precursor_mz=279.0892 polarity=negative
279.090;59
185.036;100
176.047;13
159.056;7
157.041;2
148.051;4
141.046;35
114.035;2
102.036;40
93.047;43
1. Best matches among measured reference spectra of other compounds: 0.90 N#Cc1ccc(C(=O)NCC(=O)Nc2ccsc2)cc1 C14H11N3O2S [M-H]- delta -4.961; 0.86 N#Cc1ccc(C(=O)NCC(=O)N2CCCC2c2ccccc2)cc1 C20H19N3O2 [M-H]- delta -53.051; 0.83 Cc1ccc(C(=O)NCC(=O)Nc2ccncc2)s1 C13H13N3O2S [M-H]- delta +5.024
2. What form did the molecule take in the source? [M-H]-
3. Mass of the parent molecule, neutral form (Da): 280.0960
4. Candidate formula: C15H12N4O2
5. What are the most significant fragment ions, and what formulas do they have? 185.036 C10H5N2O2-; 102.036 C7H4N-; 93.047 C5H5N2-
6. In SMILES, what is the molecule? N#Cc1ccc(C(=O)NCC(=O)Nc2cccnc2)cc1
7. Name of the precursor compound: 2-[(4-cyanophenyl)formamido]-N-(pyridin-3-yl)acetamide
8. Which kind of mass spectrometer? Bruker timsTOF Pro 2
9. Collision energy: 20/40/60 eV combined
10. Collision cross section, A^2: 166.1
